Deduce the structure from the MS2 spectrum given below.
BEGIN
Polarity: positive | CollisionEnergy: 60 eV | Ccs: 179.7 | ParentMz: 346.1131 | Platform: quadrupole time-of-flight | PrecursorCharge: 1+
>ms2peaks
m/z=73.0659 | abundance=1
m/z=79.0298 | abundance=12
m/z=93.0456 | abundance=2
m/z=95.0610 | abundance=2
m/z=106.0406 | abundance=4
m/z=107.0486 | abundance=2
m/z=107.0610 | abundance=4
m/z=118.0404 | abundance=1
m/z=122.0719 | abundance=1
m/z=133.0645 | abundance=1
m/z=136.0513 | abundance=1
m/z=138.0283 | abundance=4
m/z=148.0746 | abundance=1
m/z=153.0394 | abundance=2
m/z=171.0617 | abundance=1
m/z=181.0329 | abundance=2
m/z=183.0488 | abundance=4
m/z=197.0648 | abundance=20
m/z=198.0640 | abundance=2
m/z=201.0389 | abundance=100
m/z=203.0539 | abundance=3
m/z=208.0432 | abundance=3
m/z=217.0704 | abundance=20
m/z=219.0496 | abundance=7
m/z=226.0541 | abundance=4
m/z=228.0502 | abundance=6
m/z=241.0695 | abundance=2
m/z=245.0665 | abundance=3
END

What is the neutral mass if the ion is [M+H]+? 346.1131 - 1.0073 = 345.1058 Da.
Mass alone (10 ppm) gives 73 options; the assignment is C13H14F3N5O3, error +2.8 ppm, RDBE 8.
How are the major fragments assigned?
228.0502 C8H5F3N5+, loss of C5H10O3
226.0541 C8H6F2N5O+, loss of C5H9FO2
208.0432 C8H4F2N5+, loss of C5H11FO3
201.0389 C7H4F3N4+, loss of C6H11NO3
Suggested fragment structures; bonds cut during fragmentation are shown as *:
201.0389 *c1cc(C)nc2nc(C(F)(F)F)nn12
Final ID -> COC(=O)C(C)(C)NC(=O)c1cc(C)nc2nc(C(F)(F)F)nn12 | C13H14F3N5O3
